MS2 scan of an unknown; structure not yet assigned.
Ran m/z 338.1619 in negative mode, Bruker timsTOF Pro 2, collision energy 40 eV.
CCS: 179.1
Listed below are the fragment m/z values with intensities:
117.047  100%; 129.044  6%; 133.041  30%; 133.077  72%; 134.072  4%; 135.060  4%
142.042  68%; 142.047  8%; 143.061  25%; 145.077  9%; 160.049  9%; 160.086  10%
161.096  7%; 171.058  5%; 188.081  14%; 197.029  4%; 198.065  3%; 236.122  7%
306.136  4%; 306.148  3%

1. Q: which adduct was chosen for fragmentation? [M-H]-
2. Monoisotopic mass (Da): 339.1695
3. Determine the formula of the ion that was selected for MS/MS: C18H20N5O2-
4. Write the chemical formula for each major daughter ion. 188.081 C10H10N3O-; 160.086 C9H10N3-; 145.077 C9H9N2-; 143.061 C9H7N2-; 142.042 C8H4N3-; 133.077 C8H9N2-; 133.041 C7H5N2O-; 117.047 C7H5N2-
5. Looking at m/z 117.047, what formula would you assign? C7H5N2-
6. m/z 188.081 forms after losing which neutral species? C8H10N2O
7. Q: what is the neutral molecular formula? C18H21N5O2
8. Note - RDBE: 11
9. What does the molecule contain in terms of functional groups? amide, methoxy, nitrile, pyridine, pyrrolidine, imidazole
10. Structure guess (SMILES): COC1CC(c2nc(C)c(C)[nH]2)N(C(=O)c2cc(C)c(C#N)cn2)C1
